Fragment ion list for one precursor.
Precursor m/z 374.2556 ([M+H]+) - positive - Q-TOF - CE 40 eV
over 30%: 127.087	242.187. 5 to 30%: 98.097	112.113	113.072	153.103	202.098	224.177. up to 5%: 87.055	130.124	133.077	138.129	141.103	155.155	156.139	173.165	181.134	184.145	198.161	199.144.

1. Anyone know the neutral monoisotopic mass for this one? 373.2478
2. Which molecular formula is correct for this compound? C20H31N5O2
3. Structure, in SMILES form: OC(C)(C)CN1CCN(C(=O)NCCn2c(C)nc3ccccc32)CC1C
